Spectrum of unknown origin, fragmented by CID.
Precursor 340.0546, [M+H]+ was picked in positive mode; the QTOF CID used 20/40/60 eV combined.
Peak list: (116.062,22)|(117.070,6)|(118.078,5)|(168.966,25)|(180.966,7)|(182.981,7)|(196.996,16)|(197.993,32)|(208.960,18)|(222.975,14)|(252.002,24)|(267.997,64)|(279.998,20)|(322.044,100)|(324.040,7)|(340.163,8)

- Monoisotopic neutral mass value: 339.0470
- What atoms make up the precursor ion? C15H19BrNO3+
- formula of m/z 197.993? C8H9BrN+
- Losses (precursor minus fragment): H2O (water) to 322.044
- Molecular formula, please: C15H18BrNO3
- Contained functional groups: imide; alcohol; benzene ring; aryl bromide
- Assigned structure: CCC(O)CN1C(=O)CC(C)(c2ccc(Br)cc2)C1=O
- State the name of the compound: 3-(4-bromophenyl)-1-(2-hydroxybutyl)-3-methylpyrrolidine-2,5-dione
